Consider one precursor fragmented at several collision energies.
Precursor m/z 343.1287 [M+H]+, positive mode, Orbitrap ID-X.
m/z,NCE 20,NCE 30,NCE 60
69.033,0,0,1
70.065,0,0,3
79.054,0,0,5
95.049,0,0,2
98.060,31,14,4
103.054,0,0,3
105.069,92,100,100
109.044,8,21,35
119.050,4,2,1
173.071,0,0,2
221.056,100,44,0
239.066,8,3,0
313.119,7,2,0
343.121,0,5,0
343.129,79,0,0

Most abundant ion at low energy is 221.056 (C11H10FN2S+); at high energy it is 105.069 (C8H9+).
Formula	C19H19FN2OS
Smiles	Cc1ccc(Cn2c(CO)cnc2SCc2ccccc2F)cc1
